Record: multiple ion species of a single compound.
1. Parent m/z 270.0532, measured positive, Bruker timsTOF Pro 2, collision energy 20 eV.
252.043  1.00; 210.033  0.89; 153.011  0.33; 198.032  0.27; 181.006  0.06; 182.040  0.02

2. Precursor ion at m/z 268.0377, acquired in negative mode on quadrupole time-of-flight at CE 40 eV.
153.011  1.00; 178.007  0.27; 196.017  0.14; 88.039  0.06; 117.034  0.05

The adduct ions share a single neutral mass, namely 269.0459 from 270.0532 as [M+H]+; 269.0450 from 268.0377 as [M-H]-.
{"formula": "C12H12ClNO4", "fragments": "from the [M+H]+ precursor, 252.043 C12H11ClNO3+, 210.033 C10H9ClNO2+, 198.032 C9H9ClNO2+, 181.006 C9H6ClO2+, 153.011 C8H6ClO+", "smiles": "c1cc2c(cc1Cl)CC(C(=O)NCCC(=O)O)O2"}
